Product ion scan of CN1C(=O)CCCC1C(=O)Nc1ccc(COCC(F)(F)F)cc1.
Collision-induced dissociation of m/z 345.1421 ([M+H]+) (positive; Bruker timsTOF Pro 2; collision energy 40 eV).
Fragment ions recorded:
medium, 5–30 % at m/z 84.0808 [C5H10N+] / 106.0654 [C7H8N+].
large, > 30 % at m/z 112.0759 [C6H10NO+].
Ion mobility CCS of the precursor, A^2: 189.4
